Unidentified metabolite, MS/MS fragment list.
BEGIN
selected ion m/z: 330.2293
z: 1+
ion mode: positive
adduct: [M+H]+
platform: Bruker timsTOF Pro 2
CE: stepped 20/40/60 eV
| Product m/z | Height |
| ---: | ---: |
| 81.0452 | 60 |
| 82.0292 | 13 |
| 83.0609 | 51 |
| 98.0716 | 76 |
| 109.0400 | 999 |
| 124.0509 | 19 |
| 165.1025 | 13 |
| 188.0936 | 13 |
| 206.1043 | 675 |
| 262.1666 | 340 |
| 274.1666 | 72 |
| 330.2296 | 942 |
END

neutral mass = 329.2216
precursor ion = C18H28N5O+
fragments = 274.1666 C14H20N5O+, 262.1666 C13H20N5O+, 206.1043 C9H12N5O+, 109.0400 C5H5N2O+, 98.0716 C4H8N3+, 83.0609 C4H7N2+, 81.0452 C4H5N2+
neutral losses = C4H8 (butene) to 274.1666
formula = C18H27N5O
rdbe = 8
groups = amide, pyrazole
smiles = Cc1c(NC(=O)c2cnn(C(C)(C)C)c2C)cnn1C1CCCC1
